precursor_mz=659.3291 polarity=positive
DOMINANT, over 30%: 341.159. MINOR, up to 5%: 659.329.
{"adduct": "[2M+Na]+", "formula": "C16H22N4O3", "fragments": "341.159 C16H22N4NaO3+", "instrument": "Bruker timsTOF Pro 2", "collision_energy": "20 eV", "ccs": "269.6"}
